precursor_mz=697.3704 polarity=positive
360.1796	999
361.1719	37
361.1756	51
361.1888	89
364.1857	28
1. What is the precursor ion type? [2M+Na]+
2. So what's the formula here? C19H23N5O
3. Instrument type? Bruker timsTOF Pro 2
4. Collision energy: 40 eV
5. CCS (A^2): 252.8
